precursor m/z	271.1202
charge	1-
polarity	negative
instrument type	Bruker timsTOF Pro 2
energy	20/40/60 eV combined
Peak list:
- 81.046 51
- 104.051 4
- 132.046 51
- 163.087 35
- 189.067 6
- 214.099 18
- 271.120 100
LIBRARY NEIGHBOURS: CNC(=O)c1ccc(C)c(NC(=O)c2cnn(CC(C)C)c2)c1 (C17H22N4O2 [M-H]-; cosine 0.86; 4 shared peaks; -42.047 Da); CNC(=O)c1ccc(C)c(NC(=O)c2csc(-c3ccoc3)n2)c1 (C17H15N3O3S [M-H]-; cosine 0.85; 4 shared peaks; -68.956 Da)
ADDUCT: [M-H]-
CANDIDATE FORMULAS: C14H16N4O2 (+0.6 ppm), C7H21FN6S2 (+7.9 ppm), C7H21N4O5P (+9.3 ppm), C12H15F3N4 (+9.5 ppm); 21 CHNOPSFCl formulas within 10 ppm
FORMULA: C14H16N4O2
PRECURSOR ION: C14H15N4O2-
RDBE: 9
SMILES: CNC(=O)Cc1ccc(NC(=O)c2cnn(C)c2)cc1
